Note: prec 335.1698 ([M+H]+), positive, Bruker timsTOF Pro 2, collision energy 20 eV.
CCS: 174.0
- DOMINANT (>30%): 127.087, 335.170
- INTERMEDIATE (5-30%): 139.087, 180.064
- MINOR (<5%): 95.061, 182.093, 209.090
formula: C14H21F3N4O2
groups: methoxy, urea, piperidine, pyrazole, trifluoromethyl
smiles: C1C(C(F)(F)F)CCCN1C(=O)NCc1cnn(CCOC)c1
